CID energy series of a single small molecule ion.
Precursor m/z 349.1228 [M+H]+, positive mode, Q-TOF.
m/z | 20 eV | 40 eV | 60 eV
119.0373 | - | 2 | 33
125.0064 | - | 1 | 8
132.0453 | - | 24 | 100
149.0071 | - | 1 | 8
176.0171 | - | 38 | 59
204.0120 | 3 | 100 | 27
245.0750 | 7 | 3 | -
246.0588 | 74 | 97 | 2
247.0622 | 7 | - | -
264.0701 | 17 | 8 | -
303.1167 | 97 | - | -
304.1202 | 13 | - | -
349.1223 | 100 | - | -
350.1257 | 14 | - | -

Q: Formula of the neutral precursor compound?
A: C17H20N2O4S
Q: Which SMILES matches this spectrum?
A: CC(C)Oc1ccc(-c2nc(C(=O)NC(C)(C)C(=O)O)cs2)cc1
Q: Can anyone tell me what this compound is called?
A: 2-methyl-2-({2-[4-(propan-2-yloxy)phenyl]-1,3-thiazol-4-yl}formamido)propanoic acid
